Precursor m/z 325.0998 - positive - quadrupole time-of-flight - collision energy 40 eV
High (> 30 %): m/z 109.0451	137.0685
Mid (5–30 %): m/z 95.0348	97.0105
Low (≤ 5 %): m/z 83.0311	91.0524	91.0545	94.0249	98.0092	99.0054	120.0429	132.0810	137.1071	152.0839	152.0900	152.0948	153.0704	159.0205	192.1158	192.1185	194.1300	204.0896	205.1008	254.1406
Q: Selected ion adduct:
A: [M+Na]+
Q: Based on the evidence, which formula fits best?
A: C13H19FN2O3S
Q: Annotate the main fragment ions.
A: 137.0685 C5H10N2NaO+; 109.0451 C7H6F+; 91.0545 C7H7+
Q: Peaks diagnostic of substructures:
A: 109.0451 = fluorobenzyl; 91.0545 = benzyl/tropylium
Q: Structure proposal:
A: CCNC(=O)CN(CC)S(=O)(=O)Cc1ccccc1F
